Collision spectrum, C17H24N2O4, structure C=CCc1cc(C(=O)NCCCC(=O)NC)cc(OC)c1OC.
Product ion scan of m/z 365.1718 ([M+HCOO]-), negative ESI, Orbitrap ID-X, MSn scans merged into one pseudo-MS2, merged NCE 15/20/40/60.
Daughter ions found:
44.9977 100
319.1662 68 C17H23N2O4-
41.9983 26 CNO-
220.0979 21 C12H14NO3-
218.0821 9 C12H12NO3-
232.0977 8 C13H14NO3-
162.0685 6 C10H10O2-
147.0450 6 C9H7O2-
203.0586 5 C11H9NO3-
304.1429 5 C16H20N2O4-
217.0742 5 C12H11NO3-
91.0553 3 C7H7-
